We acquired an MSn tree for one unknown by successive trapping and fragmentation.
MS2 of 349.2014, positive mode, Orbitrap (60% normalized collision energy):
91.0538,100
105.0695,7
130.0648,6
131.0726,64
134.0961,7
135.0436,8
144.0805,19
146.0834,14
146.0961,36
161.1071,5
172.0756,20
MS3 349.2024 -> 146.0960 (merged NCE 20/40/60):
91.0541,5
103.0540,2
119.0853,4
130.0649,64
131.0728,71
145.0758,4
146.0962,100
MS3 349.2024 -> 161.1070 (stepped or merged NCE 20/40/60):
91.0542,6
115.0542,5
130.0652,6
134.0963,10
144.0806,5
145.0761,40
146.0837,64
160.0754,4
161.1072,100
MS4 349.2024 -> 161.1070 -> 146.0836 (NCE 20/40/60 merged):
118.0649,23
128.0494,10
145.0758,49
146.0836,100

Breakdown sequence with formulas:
C21H25N4O+ -(C11H13N3O)-> C10H12N+
Adduct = [M+H]+
Formula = C21H24N4O
Smiles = Cc1ccc(-n2cc(C(=O)NC(C)CCc3ccccc3)nn2)cc1C
